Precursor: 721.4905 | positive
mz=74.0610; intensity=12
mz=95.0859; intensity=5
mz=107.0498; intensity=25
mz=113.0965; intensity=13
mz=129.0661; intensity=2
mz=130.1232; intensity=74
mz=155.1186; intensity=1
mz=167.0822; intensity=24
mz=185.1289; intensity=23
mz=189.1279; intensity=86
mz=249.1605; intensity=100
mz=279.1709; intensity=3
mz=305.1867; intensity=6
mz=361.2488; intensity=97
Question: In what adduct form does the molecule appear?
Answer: [2M+H]+
Question: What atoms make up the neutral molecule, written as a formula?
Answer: C21H32N2O3
Question: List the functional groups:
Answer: urea; benzene ring
Question: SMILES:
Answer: CC1(C)CC(NC(=O)NCc2ccc(OC3CCCCC3)cc2)CCO1
Question: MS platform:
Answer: Bruker timsTOF Pro 2
Question: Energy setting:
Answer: 40 eV
Question: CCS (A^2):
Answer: 289.4
